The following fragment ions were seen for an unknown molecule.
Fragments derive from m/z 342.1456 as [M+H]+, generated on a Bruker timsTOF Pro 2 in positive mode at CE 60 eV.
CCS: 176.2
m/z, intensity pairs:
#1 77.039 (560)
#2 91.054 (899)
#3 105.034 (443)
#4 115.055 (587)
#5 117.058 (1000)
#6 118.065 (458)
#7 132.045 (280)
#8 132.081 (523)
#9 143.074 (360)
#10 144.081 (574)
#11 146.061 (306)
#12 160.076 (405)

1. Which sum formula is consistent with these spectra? C18H19N3O4
2. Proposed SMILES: O=C(NCc1ccccc1[N+](=O)[O-])c1ccccc1N1CCOCC1
